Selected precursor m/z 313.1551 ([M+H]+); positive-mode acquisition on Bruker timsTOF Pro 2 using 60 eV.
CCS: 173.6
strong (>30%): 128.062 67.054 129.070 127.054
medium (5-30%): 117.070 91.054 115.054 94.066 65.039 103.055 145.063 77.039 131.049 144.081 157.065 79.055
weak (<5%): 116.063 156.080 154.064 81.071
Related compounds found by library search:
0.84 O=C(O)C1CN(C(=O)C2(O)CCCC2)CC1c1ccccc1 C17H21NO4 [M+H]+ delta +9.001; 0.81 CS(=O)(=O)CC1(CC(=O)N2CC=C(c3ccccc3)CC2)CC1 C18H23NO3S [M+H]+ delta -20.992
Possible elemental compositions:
C18H20N2O3 (+1.4 ppm), C15H24ClF3O (+3.4 ppm), C13H20F4N2O2 (+5.6 ppm); 37 CHNOPSFCl formulas within 10 ppm
What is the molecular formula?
C18H20N2O3
If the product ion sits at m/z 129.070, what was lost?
C8H12N2O3
Common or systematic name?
rac-(3R,4R)-1-(1-cyanocyclopentanecarbonyl)-4-phenylpyrrolidine-3-carboxylic acid
Assigned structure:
N#CC1(C(=O)N2CC(C(=O)O)C(c3ccccc3)C2)CCCC1
